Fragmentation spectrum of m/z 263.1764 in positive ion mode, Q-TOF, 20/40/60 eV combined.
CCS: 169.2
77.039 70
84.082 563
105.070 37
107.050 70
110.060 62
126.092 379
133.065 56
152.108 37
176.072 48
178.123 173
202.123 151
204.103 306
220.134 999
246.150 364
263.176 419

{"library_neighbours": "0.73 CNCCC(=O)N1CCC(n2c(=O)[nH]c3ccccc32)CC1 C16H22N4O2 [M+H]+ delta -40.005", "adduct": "[M+H]+", "formula": "C15H22N2O2", "diagnostic_ions": "84.082 = tetrahydropyridinium (piperidine type), 77.039 = phenyl", "smiles": "C1(Oc2ccccc2)CCN(C(=O)CC(C)N)CC1", "name": "3-amino-1-(4-phenoxypiperidin-1-yl)butan-1-one"}
